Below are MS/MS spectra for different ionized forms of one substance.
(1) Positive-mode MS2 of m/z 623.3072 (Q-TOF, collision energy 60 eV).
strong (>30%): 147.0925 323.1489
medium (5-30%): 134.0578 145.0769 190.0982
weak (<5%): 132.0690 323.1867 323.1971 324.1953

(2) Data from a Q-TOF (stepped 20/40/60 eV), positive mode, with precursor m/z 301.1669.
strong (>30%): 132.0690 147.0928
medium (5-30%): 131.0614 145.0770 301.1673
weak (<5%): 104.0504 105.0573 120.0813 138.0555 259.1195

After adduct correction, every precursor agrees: 300.1590 from 623.3072 as [2M+Na]+; 300.1596 from 301.1669 as [M+H]+.
FORMULA: C16H20N4O2
FRAGMENTS: from the [2M+Na]+ precursor, 323.1489 C16H20N4NaO2+, 190.0982 C10H12N3O+, 147.0925 C9H11N2+, 145.0769 C9H9N2+, 134.0578 C6H9NNaO+
NAME: N-[cyclopropyl(4-methylpyrimidin-2-yl)methyl]-5-(propan-2-yl)-1,2-oxazole-3-carboxamide
SMILES: Cc1ccnc(C(NC(=O)c2cc(C(C)C)on2)C2CC2)n1
